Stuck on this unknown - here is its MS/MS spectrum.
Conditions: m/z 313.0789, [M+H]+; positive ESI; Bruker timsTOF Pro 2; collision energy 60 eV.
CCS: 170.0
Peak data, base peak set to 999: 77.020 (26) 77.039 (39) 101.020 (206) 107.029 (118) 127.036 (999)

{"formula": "C17H10F2N2O2", "smiles": "c12oc3ccccc3c1ncn(Cc1ccc(F)c(F)c1)c2=O"}
